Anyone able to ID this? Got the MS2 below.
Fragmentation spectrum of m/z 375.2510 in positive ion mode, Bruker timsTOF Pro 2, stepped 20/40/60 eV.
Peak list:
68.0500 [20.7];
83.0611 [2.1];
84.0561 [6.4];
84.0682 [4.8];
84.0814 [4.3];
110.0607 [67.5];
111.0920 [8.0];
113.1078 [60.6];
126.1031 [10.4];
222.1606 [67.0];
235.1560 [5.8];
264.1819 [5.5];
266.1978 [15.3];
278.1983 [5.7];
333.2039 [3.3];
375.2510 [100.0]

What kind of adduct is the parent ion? [M+H]+. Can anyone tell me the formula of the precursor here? C19H31N6O2+. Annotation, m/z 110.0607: C6H8NO+. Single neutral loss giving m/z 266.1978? C6H7NO. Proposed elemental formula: C19H30N6O2. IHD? 8. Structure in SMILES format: Cc1noc(C)c1CN1CCN(C(C)C(=O)Nc2ccnn2C(C)C)CC1.
